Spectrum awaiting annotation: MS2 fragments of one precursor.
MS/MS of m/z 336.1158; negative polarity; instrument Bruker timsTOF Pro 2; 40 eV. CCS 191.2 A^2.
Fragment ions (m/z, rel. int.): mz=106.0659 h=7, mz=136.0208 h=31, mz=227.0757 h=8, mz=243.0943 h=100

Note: [M-H]- assumed; M = 336.1158 + 1.0073 = 337.1231 Da.
Elemental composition C19H16FN3O2 (+1.3 ppm, RDBE 13), picked from 58 formulas within 10 ppm.
Identify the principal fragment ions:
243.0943 C14H12FN2O-, loss of C5H3NO
227.0757 C14H10FNO-, loss of C5H5N2O
136.0208 C7H3FNO-, loss of C12H12N2O
106.0659 C7H8N-, loss of C12H7FN2O2
Annotation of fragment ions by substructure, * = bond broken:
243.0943 *NCc1ccc(C(=O)Nc2ccc(F)cc2)cc1
227.0757 *Cc1ccc(C(=O)Nc2ccc(F)cc2)cc1
136.0208 *C(=O)Nc1ccc(F)cc1
106.0659 *NCc1ccc(*)cc1
Result: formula C19H16FN3O2, SMILES O=C(Nc1ccc(F)cc1)c1ccc(CNC(=O)c2ccc[nH]2)cc1
